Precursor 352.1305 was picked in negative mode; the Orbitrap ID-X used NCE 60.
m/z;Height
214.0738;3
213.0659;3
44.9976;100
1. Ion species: [M+HCOO]-
2. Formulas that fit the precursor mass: C10H19ClFN7O (-0.2 ppm), C9H19FN7O2P (+0.4 ppm), C18H17N3O2 (+0.7 ppm), C16H22NO3P (-4.7 ppm); 17 CHNOPSFCl formulas within 5 ppm
3. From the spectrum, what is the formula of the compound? C18H17N3O2
4. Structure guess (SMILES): Cc1ccc(-c2cc(CC(=O)NCc3cccnc3)no2)cc1
